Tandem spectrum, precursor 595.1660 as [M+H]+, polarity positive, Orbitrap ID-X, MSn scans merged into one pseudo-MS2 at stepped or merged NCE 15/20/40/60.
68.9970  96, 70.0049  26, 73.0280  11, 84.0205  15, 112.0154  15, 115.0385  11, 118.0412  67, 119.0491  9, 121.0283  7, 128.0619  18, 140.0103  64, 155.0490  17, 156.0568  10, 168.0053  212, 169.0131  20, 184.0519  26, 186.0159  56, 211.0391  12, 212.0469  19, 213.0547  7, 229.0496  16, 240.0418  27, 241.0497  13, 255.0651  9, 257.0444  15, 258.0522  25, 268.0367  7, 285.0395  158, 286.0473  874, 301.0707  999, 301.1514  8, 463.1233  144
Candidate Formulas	C27H30O15 (+0.4 ppm), C20H35FN2O13S2 (+3.8 ppm), C20H35O18P (+4.4 ppm); 451 CHNOPSFCl formulas within 5 ppm
Formula	C27H30O15
Fragments	463.1233 C22H23O11+, 301.0707 C16H13O6+, 286.0473 C15H10O6+, 285.0395 C15H9O6+, 186.0159 C7H6O6+, 168.0053 C7H4O5+, 140.0103 C6H4O4+, 68.9970 C3HO2+
Class	Phenylpropanoids and polyketides > Isoflavonoids
Smiles	COc1c(OC2OC(COC3OCC(O)C(O)C3O)C(O)C(O)C2O)cc2occ(-c3ccc(O)cc3)c(=O)c2c1O
Name	Tectorigenin 7-O-xylosylglucoside
Reported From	Pueraria montana
